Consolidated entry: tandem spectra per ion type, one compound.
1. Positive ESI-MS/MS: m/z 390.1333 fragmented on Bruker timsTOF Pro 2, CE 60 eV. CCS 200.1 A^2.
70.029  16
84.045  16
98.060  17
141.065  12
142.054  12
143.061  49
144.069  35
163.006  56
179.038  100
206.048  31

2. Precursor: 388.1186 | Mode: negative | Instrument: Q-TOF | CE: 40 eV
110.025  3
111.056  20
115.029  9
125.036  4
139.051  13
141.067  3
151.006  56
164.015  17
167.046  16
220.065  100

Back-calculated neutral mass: 389.1260 from 390.1333 as [M+H]+, 389.1259 from 388.1186 as [M-H]-.
Anyone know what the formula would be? C18H20ClN5O3. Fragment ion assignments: from the [M+H]+ precursor, 206.048 C10H9ClN3+; 179.038 C9H8ClN2+; 163.006 C8H4ClN2+; 144.069 C9H8N2+; 143.061 C9H7N2+. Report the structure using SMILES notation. N#Cc1ccc(N2CCN(C(=O)NC3CCC(=O)N(C)C3=O)CC2)c(Cl)c1.
